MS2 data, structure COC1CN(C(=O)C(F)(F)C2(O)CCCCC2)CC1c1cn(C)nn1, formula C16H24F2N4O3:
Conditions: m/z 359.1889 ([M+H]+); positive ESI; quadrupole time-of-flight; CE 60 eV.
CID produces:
m/z          RA
77.040       0.050
80.050       0.063
83.030       0.057
91.055       1.000
94.066       0.171
95.030       0.175
96.038       0.079
101.040      0.076
107.061      0.068
108.069      0.055
108.082      0.047
109.045      0.691
111.062      0.194
119.050      0.100
121.045      0.209
139.056      0.271
CCS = 179.8
